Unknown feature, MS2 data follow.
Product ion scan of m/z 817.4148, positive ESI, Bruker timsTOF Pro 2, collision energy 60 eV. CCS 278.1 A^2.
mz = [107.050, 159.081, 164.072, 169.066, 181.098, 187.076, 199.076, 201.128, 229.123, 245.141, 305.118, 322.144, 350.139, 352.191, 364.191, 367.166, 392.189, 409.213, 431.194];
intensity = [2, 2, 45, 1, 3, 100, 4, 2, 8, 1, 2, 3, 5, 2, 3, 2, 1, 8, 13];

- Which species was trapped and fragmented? [2M+H]+
- Formula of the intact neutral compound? C24H28N2O4
- Tentative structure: C12(CCOc3ccc(C(C)C)cc31)CC2C(=O)NCc1cccc(OCC(N)=O)c1
